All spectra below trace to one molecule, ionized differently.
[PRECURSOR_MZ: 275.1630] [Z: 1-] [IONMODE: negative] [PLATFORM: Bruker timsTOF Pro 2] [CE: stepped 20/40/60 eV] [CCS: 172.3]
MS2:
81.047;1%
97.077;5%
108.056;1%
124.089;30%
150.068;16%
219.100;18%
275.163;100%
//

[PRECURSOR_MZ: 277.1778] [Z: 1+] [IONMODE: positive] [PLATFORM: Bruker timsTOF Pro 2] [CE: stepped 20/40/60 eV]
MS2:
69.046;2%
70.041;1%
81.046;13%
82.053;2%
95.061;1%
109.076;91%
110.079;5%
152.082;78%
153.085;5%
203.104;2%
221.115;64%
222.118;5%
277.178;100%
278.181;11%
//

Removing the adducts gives 276.1703 from 275.1630 as [M-H]-, 276.1705 from 277.1778 as [M+H]+.
{"formula": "C13H20N6O", "fragments": "from the [M+H]+ precursor, 221.115 C9H13N6O+; 152.082 C7H10N3O+; 109.076 C6H9N2+; 81.046 C4H5N2+", "smiles": "CC(C)(C)n1cnc(C(=O)NCCCc2ncc[nH]2)n1", "name": "1-tert-butyl-N-[3-(1H-imidazol-2-yl)propyl]-1H-1,2,4-triazole-3-carboxamide"}
